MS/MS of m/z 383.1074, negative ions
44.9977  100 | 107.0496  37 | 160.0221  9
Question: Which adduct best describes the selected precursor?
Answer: [M+HCOO]-
Question: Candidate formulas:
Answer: C14H21F2O5P (-0.8 ppm), C19H18N2O2S (+0.9 ppm), C9H22ClF2N4O3P (+1.7 ppm), C16H16F2N2O4 (+4.1 ppm); 40 CHNOPSFCl formulas within 5 ppm
Question: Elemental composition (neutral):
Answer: C19H18N2O2S
Question: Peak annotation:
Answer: 160.0221 C9H6NS-, 107.0496 C7H7O-
Question: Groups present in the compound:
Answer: amide, benzene ring, pyridine, thiophene
Question: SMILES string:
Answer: c1ccc(C)c(OCC(=O)NCc2cncc(-c3ccsc3)c2)c1
Question: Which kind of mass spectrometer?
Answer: Orbitrap ID-X
Question: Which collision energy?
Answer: 60% (normalized)
